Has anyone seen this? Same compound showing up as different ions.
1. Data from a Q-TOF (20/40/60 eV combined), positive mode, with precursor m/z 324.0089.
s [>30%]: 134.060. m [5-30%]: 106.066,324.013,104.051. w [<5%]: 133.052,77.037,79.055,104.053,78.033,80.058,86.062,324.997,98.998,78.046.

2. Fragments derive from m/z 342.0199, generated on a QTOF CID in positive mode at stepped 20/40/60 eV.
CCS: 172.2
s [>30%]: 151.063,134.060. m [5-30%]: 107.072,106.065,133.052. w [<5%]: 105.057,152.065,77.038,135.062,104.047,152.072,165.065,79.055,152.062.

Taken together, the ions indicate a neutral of 341.0122 from 324.0089 as [M+H-H2O]+; 341.0126 from 342.0199 as [M+H]+.
1. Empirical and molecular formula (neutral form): C14H12ClNO5S
2. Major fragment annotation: from the [M+H-H2O]+ precursor, 134.060 C8H8NO+, 133.052 C8H7NO+, 106.066 C7H8N+, 104.051 C7H6N+, 79.055 C6H7+
3. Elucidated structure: Cc1cc(NS(=O)(=O)c2cccc(Cl)c2O)ccc1C(=O)O
